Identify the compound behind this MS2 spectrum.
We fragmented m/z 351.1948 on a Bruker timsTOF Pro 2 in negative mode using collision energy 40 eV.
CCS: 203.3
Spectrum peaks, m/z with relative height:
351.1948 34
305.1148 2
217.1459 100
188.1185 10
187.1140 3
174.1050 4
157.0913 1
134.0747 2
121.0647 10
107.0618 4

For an [M-H]- ion, the uncharged species has mass 351.1948 + 1.0073 = 352.2021 Da.
Elemental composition C19H24N6O (+2.6 ppm, RDBE 11), picked from 35 formulas within 10 ppm.
Annotated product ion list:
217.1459 C12H17N4-, loss of C7H6N2O
188.1185 C11H14N3-, loss of C8H9N3O
174.1050 C10H12N3-, loss of C9H11N3O
121.0647 C8H9O-, loss of C11H14N6
107.0618 C6H7N2-, loss of C13H16N4O
The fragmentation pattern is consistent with N1(C(=O)c2cnn(C3CC3)c2)CC(c2nc(C3CC3)n[nH]2)C(C2CC2)C1, formula C19H24N6O.
